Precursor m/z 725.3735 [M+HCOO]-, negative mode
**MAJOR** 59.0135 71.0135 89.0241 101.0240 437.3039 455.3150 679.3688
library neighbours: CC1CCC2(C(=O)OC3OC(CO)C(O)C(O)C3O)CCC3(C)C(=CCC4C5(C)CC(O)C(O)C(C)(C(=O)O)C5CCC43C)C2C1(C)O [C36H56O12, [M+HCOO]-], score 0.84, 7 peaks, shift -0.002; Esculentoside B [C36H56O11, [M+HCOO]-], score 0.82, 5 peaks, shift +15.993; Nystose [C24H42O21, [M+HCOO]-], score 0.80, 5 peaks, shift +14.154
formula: C36H56O12
fragments: 679.3688 C36H55O12-, 455.3150 C29H43O4-, 437.3039 C29H41O3-, 101.0240 C4H5O3-, 89.0241 C3H5O3-, 71.0135 C3H3O2-, 59.0135 C2H3O2-
diagnostic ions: 59.0135 = acetate or sugar cross-ring ion
class: Prenol lipids / Triterpenoids
name: Bartogenic acid 28-O-b-D-glucopyranosyl
smiles: CC1(C)CCC2(C(=O)OC3OC(CO)C(O)C(O)C3O)CCC3(C)C(=CCC4C5(C)CC(O)C(O)C(C)(C(=O)O)C5CCC43C)C2C1O
instrument: Orbitrap ID-X
collision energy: stepped or merged NCE 15/20/60
